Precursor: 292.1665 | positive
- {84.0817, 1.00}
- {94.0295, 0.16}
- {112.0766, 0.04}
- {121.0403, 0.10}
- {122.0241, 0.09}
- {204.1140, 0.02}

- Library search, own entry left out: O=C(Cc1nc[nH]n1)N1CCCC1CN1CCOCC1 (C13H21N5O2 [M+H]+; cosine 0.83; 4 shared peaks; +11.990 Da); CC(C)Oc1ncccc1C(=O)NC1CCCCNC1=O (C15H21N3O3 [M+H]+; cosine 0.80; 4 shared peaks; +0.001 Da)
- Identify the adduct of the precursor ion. [M+H]+
- Candidate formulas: C13H26NO4P (-2.5 ppm), C15H21N3O3 (+3.2 ppm), C13H23F2N3S (+3.9 ppm), C10H21F4N3O2 (+7.7 ppm), C8H18FN9O2 (+8.5 ppm); 15 CHNOPSFCl formulas within 10 ppm
- From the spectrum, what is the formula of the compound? C15H21N3O3
- Please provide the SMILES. CC(C)Oc1cccc(C(=O)NC2CCCCNC2=O)n1
- Instrument: Bruker timsTOF Pro 2
- Energy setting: 40 eV
- CCS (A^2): 174.8
